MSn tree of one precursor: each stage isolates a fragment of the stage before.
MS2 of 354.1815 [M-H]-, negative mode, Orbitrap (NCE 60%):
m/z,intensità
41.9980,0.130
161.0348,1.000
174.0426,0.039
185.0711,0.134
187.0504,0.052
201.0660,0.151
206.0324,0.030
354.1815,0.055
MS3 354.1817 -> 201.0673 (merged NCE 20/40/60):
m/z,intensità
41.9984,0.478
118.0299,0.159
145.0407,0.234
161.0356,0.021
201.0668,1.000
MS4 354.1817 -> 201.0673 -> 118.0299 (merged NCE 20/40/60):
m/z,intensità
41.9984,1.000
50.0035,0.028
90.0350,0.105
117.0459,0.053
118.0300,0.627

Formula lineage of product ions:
C20H24N3O3- -(C9H15NO)-> C11H9N2O2-
{"formula": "C20H25N3O3", "smiles": "O=C(CCCn1c(=O)[nH]c2ccccc2c1=O)NCCC1=CCCCC1"}
